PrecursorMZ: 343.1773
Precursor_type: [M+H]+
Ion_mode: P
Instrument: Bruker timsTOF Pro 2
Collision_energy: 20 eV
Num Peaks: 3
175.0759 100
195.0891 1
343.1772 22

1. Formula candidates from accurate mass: C11H22N10OS (+0.4 ppm), C18H22N4O3 (+2.4 ppm), C14H30O7S (-3.5 ppm), C16H19FN8 (-4.8 ppm), C13H28FN2O5P (-5.7 ppm); 46 CHNOPSFCl formulas within 10 ppm
2. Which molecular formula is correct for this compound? C18H22N4O3
3. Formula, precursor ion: C18H23N4O3+
4. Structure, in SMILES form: COc1ccc(C(=O)N2CC(OC)CC2c2ncn[nH]2)cc1C1CC1
